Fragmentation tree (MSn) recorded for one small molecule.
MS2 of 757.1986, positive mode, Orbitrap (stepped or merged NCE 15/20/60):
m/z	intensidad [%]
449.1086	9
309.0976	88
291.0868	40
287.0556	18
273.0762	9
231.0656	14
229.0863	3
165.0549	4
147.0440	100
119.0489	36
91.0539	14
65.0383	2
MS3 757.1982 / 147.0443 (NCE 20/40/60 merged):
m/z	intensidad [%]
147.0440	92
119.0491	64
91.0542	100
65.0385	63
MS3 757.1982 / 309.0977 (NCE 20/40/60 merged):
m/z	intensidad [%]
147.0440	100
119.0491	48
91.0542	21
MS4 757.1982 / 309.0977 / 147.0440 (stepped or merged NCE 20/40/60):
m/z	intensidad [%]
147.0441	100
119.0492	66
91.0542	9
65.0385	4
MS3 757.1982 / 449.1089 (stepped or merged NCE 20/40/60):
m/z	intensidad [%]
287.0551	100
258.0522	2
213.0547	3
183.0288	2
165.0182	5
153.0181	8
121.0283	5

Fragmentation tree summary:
C36H37O18+, minus C27H30O16 gives C9H7O2+
C36H37O18+, minus C21H20O11 gives C15H17O7+, minus C6H10O5 gives C9H7O2+
C36H37O18+, minus C15H16O7 gives C21H21O11+
adduct	[M+H]+
formula	C36H36O18
class	Phenylpropanoids and polyketides > Flavonoids > Flavonoid glycosides
np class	Shikimates and Phenylpropanoids; Flavonoids; Flavonols
smiles	O=C(C=Cc1ccc(O)cc1)OC1C(Oc2c(-c3ccc(O)cc3)oc3cc(OC4OC(CO)C(O)C(O)C4O)cc(O)c3c2=O)OC(CO)C(O)C1O
reported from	Ononis vaginalis, Allium victorialis
